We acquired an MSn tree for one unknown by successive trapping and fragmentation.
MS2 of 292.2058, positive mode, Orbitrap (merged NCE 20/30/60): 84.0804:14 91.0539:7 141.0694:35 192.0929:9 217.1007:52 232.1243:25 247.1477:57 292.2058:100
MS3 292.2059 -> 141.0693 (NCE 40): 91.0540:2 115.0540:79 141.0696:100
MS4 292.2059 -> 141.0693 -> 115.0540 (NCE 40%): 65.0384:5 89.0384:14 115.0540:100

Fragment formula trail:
C21H26N+ -(C10H17N)-> C11H9+ -(C2H2)-> C9H7+
1. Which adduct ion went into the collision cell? [M+H]+
2. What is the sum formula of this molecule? C21H25N
3. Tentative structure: CN(C)CCC=C1c2ccccc2C(C)(C)c2ccccc21
4. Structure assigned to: Melitracen
